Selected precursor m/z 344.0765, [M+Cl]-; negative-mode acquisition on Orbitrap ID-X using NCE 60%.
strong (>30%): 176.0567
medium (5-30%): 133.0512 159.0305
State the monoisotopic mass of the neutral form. 309.1073. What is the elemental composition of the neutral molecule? C12H15N5O5. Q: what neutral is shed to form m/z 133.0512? C7H6ClN5O. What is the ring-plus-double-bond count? 8. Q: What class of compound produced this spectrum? Nucleosides, nucleotides, and analogues > Pyrrolopyrimidine nucleosides and nucleotides. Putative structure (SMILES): NC(=O)c1cn(C2OC(CO)C(O)C2O)c2ncnc(N)c12. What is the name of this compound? sangivamycin. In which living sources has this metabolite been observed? Streptomyces sparsogenes.
